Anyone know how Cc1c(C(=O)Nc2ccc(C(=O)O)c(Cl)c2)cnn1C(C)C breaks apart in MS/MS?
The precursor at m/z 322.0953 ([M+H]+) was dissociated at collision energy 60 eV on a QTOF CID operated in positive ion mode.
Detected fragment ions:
72.984	2
82.029	7
83.061	6	C4H7N2+
90.034	5	C6H4N+
92.049	3	C6H6N+
93.058	8	C6H7N+
99.000	12
109.040	100	C5H5N2O+
126.011	8	C6H5ClN+
142.007	4	C6H5ClNO+
154.006	20	C7H5ClNO+
Collision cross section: 180.9
